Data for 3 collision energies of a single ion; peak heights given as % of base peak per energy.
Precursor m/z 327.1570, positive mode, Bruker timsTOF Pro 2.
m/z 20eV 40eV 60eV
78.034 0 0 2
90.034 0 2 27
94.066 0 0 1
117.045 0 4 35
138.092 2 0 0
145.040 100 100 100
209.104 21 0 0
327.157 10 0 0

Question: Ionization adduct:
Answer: [M+H]+
Question: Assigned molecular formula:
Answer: C16H18N6O2
Question: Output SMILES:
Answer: C1(c2cn(C)nn2)CN(C(=O)c2cnn3ccccc23)CC1OC
Question: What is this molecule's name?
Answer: 4-[(3S,4S)-4-methoxy-1-{pyrazolo[1,5-a]pyridine-3-carbonyl}pyrrolidin-3-yl]-1-methyl-1H-1,2,3-triazole
